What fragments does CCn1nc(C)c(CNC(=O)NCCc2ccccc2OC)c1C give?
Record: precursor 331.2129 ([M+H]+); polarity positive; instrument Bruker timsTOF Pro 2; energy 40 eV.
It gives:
    mz[180.1138] = 35 [C9H14N3O+]
    mz[152.0823] = 3 [C7H10N3O+]
    mz[137.1078] = 100 [C8H13N2+]
    mz[135.0806] = 3 [C9H11O+]
    mz[125.1076] = 30 [C7H13N2+]
    mz[109.0762] = 45 [C6H9N2+]
    mz[97.0761] = 5 [C5H9N2+]
CCS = 180.8
